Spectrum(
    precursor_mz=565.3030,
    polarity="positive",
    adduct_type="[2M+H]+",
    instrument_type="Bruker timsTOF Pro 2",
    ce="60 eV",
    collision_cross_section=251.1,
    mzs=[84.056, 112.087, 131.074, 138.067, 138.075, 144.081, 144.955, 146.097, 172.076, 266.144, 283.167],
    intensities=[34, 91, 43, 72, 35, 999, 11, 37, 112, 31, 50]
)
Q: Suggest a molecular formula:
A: C16H18N4O
Q: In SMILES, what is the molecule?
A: CCc1cc(NC(=O)Cc2cn(C)c3ccccc23)[nH]n1
